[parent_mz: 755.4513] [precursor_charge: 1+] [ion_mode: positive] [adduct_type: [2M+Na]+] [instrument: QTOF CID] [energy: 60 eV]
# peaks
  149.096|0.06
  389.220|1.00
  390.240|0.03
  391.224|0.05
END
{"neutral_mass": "366.2307", "formula": "C23H30N2O2", "fragments": "389.220 C23H30N2NaO2+; 149.096 C10H13O+", "rdbe": "10", "groups": "amide; benzene ring; pyridine", "smiles": "c1(-c2ccc(C(=O)NCC3CCCOC3C(C)(C)C)c(C)n2)ccccc1", "name": "N-[(2-tert-butyloxan-3-yl)methyl]-2-methyl-6-phenylpyridine-3-carboxamide"}
